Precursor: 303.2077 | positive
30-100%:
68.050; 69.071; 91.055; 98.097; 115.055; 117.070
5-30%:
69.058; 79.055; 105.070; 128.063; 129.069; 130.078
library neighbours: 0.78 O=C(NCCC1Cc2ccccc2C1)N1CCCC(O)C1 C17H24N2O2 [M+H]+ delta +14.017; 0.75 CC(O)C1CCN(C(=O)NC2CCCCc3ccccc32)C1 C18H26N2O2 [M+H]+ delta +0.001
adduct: [M+H]+
neutral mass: 302.1994
formula: C18H26N2O2
fragments: 117.070 C9H9+; 115.055 C9H7+; 98.097 C6H12N+; 91.055 C7H7+; 68.050 C4H6N+
smiles: CC(O)C1CCN(C(=O)NCCC2Cc3ccccc3C2)C1
instrument: Bruker timsTOF Pro 2
collision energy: 60 eV
ccs: 171.4
